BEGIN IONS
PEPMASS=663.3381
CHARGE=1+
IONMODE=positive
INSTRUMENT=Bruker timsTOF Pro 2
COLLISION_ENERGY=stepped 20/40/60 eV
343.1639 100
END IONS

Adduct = [2M+Na]+
Neutral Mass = 320.1736
Formula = C17H24N2O4
Fragments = 343.1639 C17H24N2NaO4+
Rdbe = 7
